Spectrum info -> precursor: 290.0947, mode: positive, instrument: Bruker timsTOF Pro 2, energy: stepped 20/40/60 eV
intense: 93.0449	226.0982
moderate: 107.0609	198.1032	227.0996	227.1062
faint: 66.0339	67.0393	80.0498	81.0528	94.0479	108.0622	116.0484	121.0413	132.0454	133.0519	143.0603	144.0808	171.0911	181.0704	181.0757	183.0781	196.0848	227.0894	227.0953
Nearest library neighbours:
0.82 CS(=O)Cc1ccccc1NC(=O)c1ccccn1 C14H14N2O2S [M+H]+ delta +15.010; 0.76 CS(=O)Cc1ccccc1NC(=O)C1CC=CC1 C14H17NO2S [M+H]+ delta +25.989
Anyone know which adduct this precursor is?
[M+H]+
Formula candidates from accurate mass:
C9H15F4N3OS (+0.8 ppm), C16H16ClNO2 (+1.6 ppm), C14H15N3O2S (-3.7 ppm), C12H20NO3PS (-9.4 ppm); 41 CHNOPSFCl formulas within 10 ppm
What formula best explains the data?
C14H15N3O2S
Which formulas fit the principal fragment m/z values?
227.1062 C13H13N3O+, 226.0982 C13H12N3O+, 198.1032 C12H12N3+, 116.0484 C8H6N+, 93.0449 C5H5N2+
Write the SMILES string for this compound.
Cc1cnc(C(=O)Nc2ccccc2CS(C)=O)cn1
What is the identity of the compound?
N-[2-(methanesulfinylmethyl)phenyl]-5-methylpyrazine-2-carboxamide
